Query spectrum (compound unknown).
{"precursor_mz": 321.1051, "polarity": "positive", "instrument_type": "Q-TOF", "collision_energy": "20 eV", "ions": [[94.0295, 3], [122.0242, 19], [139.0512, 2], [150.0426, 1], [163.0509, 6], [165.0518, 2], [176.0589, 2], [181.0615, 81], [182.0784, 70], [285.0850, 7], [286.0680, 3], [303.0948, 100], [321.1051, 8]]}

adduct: [M+H]+
neutral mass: 320.0972
formula: C16H14F2N2O3
smiles: O=C(c1ncccc1O)N1CC(O)CC1c1cc(F)ccc1F
